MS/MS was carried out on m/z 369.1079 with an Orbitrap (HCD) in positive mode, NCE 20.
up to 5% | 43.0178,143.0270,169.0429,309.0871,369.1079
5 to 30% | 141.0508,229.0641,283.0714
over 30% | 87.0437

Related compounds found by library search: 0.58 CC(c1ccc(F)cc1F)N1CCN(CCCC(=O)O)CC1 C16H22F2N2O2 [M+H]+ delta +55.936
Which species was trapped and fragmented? [M+H]+
What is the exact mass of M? 368.1006
Possible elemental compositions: C17H18F2N2O3S (0.0 ppm), C13H17FN8S2 (+1.3 ppm), C12H21FN4O4S2 (+4.9 ppm), C16H23ClF2O3S (-5.0 ppm); 68 CHNOPSFCl formulas within 5 ppm
Neutral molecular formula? C17H18F2N2O3S
Q: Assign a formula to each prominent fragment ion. 283.0714 C13H13F2N2OS+; 229.0641 C9H13N2O3S+; 87.0437 C4H7O2+
Number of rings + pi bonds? 9
Q: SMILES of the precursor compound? CC(c1cc(F)ccc1F)N(C)C(=O)c1cnc(C2(C)OCCO2)s1
